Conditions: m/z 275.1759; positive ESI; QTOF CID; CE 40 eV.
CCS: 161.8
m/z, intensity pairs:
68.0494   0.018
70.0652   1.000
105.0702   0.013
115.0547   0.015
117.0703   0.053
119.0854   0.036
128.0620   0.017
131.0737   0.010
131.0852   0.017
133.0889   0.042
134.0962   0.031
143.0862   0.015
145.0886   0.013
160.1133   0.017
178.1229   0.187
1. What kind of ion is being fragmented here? [M+H]+
2. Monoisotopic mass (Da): 274.1681
3. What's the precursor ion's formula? C16H23N2O2+
4. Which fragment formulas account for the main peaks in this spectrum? 178.1229 C11H16NO+; 117.0703 C9H9+; 70.0652 C4H8N+
5. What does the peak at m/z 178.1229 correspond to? C11H16NO+
6. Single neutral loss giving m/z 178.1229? C5H7NO
7. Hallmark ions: 70.0652 = pyrrolinium (proline/pyrrolidine immonium)
8. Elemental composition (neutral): C16H22N2O2
9. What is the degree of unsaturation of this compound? 7
10. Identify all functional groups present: amide, secondary amine, benzene ring, morpholine, pyrrolidine
11. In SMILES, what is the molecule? Cc1ccccc1C1CN(C(=O)C2CCCN2)CCO1
